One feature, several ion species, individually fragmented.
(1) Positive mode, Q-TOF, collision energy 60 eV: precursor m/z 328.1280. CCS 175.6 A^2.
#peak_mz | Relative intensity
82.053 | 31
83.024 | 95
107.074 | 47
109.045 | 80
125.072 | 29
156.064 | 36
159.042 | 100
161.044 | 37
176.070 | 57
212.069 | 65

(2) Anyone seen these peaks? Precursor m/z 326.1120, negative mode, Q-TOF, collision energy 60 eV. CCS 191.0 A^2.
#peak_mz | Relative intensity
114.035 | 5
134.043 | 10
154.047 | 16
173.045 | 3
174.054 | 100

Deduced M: 327.1207 from 328.1280 as [M+H]+; 327.1193 from 326.1120 as [M-H]-.
Elemental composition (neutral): C15H16F3N3O2. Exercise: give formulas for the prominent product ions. from the [M-H]- precursor, 174.054 C8H7F3N-; 154.047 C8H6F2N-; 114.035 C8H4N-. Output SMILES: Cc1noc(CCCC(=O)Nc2ccc(C)c(C(F)(F)F)c2)n1.
